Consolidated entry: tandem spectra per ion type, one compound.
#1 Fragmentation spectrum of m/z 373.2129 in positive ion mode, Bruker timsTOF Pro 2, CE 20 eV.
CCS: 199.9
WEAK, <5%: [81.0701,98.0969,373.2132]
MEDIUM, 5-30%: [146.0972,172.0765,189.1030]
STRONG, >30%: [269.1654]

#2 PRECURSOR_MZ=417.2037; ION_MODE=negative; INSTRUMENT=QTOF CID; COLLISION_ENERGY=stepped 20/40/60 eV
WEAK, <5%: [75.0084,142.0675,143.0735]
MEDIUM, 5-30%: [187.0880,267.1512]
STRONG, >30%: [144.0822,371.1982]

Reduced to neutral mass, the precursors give 372.2056 from 373.2129 as [M+H]+; 372.2055 from 417.2037 as [M+HCOO]-.
FORMULA	C21H28N2O4
FRAGMENTS	from the [M+HCOO]- precursor, 371.1982 C21H27N2O4-; 267.1512 C17H19N2O-; 187.0880 C11H11N2O-; 144.0822 C10H10N-
SMILES	CCOC(=O)COC1CCC(NC(=O)c2cc3c(C)c(C)ccc3[nH]2)CC1
NAME	ethyl 2-{[4-(4,5-dimethyl-1H-indole-2-amido)cyclohexyl]oxy}acetate
